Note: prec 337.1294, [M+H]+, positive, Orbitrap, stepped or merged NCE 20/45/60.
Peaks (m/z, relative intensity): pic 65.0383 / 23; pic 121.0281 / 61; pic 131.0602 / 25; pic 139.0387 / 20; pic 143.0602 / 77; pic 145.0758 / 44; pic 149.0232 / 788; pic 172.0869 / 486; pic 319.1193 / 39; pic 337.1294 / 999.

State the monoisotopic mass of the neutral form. 336.1222. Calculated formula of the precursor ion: C18H17N4O3+. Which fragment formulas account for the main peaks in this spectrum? 319.1193 C18H15N4O2+, 172.0869 C10H10N3+, 149.0232 C8H5O3+, 143.0602 C9H7N2+, 121.0281 C7H5O2+. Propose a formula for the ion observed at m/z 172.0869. C10H10N3+. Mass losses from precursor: H2O (water) to 319.1193. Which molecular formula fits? C18H16N4O3. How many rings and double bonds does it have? 13. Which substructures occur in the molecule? amide, benzene ring, pyridine, pyrazole. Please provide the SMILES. Cn1cc(-c2ccc(CNC(=O)c3ccc4c(c3)OCO4)cn2)cn1.
